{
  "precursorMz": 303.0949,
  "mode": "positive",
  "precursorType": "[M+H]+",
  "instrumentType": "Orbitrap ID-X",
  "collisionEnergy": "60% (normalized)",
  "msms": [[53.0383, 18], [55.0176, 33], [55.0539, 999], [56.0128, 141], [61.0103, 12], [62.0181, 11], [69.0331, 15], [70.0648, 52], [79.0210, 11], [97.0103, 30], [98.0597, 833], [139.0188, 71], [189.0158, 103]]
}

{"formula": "C13H13F3N2O3", "smiles": "O=C(NC1(C(F)(F)F)Oc2ccccc2O1)N1CCCC1"}
